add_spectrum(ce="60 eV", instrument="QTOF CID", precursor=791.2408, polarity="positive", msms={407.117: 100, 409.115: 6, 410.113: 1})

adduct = [2M+Na]+
formula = C19H20N4O3S
